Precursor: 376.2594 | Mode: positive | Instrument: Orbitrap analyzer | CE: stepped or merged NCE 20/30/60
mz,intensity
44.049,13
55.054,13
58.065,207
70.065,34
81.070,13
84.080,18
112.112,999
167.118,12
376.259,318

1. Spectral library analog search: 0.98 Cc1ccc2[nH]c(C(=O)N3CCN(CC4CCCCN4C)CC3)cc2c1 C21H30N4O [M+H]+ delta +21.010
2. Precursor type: [M+H]+
3. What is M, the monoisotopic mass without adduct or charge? 375.2522
4. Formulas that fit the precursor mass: C21H33N3O3 (-0.2 ppm), C14H33N9OS (-2.0 ppm), C16H33F4N3O2 (+3.3 ppm), C21H36ClF2N (+4.5 ppm), C19H38NO4P (-4.6 ppm); 11 CHNOPSFCl formulas within 5 ppm
5. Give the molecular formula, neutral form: C21H33N3O3
6. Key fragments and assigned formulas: 112.112 C7H14N+, 70.065 C4H8N+, 58.065 C3H8N+
7. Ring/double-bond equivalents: 7
8. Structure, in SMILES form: COc1ccc(OC)c(CC(=O)N2CCN(CC3CCCCN3C)CC2)c1
